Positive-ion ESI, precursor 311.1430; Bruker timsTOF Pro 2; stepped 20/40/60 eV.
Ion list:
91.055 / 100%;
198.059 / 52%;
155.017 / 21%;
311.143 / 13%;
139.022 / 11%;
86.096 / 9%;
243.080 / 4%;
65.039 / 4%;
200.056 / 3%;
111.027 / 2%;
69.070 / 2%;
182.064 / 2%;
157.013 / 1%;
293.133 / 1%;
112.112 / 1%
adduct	[M+H]+
formula	C15H22N2O3S
rdbe	6
smiles	Cc1cccc(S(=O)(=O)NC(C)C(=O)NC2CCCC2)c1
